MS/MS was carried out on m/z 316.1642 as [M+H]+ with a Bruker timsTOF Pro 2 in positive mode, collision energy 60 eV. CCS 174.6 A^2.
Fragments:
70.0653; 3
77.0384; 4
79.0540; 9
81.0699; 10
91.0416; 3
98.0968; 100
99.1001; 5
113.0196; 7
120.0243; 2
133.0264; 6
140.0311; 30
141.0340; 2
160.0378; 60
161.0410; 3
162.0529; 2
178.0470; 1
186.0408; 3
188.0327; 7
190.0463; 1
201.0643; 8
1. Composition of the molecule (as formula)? C15H20F3N3O
2. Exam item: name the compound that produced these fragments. N-(azepan-4-yl)-N,2-dimethyl-5-(trifluoromethyl)pyridine-3-carboxamide
3. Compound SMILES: Cc1ncc(C(F)(F)F)cc1C(=O)N(C)C1CCCNCC1
